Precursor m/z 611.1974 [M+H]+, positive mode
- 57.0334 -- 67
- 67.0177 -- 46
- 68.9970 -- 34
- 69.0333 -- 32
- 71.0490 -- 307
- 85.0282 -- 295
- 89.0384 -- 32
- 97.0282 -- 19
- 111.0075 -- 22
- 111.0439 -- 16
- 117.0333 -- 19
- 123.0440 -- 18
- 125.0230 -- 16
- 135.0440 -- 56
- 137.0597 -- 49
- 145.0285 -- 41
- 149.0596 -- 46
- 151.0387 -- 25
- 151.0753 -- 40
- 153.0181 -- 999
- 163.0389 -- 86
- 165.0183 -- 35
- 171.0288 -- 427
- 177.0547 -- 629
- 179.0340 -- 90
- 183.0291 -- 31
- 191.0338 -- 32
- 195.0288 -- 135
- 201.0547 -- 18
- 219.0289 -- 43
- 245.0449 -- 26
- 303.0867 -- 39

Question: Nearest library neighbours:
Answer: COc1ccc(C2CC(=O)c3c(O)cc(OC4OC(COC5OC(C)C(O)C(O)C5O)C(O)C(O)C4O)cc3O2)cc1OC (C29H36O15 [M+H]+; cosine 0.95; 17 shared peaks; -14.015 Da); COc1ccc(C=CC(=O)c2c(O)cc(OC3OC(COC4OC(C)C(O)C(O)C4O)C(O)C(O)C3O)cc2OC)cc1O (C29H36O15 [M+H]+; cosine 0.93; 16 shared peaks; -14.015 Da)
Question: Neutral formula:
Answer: C28H34O15
Question: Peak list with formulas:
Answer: 177.0547 C10H9O3+; 171.0288 C7H7O5+; 153.0181 C7H5O4+; 85.0282 C4H5O2+; 71.0490 C4H7O+
Question: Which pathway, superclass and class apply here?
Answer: Shikimates and Phenylpropanoids > Flavonoids > Flavanones
Question: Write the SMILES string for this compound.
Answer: COc1ccc(C2CC(=O)c3c(O)cc(OC4OC(CO)C(O)C(O)C4OC4OC(C)C(O)C(O)C4O)cc3O2)cc1O
Question: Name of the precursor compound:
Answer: Neohesperidin
Question: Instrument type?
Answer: Orbitrap ID-X
Question: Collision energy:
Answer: NCE 60
